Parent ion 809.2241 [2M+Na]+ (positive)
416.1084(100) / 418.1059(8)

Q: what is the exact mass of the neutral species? 393.1181. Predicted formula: C18H23N3O3S2. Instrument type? Bruker timsTOF Pro 2. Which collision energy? 40 eV. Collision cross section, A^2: 258.8.
